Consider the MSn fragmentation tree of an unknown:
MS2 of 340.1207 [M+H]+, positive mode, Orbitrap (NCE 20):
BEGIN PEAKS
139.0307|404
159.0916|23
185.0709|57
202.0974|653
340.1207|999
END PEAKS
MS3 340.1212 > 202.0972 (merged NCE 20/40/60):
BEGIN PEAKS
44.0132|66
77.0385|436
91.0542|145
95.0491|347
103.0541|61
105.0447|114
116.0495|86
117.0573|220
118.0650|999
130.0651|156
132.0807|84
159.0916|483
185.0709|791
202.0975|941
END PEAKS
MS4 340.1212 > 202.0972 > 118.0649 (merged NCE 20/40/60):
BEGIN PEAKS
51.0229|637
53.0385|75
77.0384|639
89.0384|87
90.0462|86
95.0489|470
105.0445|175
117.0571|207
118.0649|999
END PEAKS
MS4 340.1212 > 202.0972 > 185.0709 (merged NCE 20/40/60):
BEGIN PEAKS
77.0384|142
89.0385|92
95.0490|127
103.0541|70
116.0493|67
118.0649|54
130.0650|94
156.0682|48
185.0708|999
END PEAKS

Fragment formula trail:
C19H19ClN3O+ -(C8H7Cl)-> C11H12N3O+ -(C3H4N2O)-> C8H8N+
C19H19ClN3O+ -(C8H7Cl)-> C11H12N3O+ -(H3N)-> C11H9N2O+
FORMULA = C19H18ClN3O
SMILES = n1(-c2ccccc2)ncc(C(=O)NC(C)c2ccc(Cl)cc2)c1C
